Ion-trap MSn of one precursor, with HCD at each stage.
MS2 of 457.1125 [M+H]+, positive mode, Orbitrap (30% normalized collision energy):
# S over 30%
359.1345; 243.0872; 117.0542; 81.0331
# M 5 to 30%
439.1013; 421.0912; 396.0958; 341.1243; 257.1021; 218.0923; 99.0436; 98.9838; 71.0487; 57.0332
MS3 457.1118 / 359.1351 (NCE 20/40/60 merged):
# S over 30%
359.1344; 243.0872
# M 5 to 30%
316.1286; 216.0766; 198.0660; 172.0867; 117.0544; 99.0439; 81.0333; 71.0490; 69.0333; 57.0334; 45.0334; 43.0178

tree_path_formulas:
C17H22N4O9P+, minus H3O4P gives C17H19N4O5+
FORMULA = C17H21N4O9P
CLASS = Nucleosides, nucleotides, and analogues / Flavin nucleotides
NAME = flavin mononucleotide
SMILES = C(OP(=O)(O)O)C(O)C(O)C(O)Cn1c2nc(=O)[nH]c(=O)c-2nc2cc(C)c(C)cc21
REPORTED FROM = Homo sapiens
